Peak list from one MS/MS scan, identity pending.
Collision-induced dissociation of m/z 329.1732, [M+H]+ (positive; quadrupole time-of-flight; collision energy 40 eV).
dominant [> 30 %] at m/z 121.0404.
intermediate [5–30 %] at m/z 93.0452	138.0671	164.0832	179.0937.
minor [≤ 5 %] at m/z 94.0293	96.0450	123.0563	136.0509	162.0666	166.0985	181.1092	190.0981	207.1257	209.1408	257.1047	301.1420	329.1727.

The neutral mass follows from [M+H]+ as 329.1732 - 1.0073 = 328.1659 Da.
Elemental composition C16H20N6O2 (+3.5 ppm, RDBE 10), picked from 41 formulas within 10 ppm.
Diagnostic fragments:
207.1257 C10H15N4O+, loss of C6H6N2O
181.1092 C8H13N4O+, loss of C8H8N2O
179.0937 C8H11N4O+, loss of C8H10N2O
164.0832 C8H10N3O+, loss of C8H11N3O
138.0671 C6H8N3O+, loss of C10H13N3O
136.0509 C6H6N3O+, loss of C10H15N3O
123.0563 C6H7N2O+, loss of C10H14N4O
121.0404 C6H5N2O+, loss of C10H16N4O
93.0452 C5H5N2+, loss of C11H16N4O2
Fragment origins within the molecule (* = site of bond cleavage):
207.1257 *N1CCN(c2nccc(OCC)n2)CC1
181.1092 *Oc1ccnc(N2CCN(*)CC2)n1
179.0937 *Oc1ccnc(N2CCN(*)CC2)n1
138.0671 *N(*)c1nccc(OCC)n1
Formula C16H20N6O2 - structure C1CN(c2nccc(OCC)n2)CCN1C(=O)c1cncnc1C.
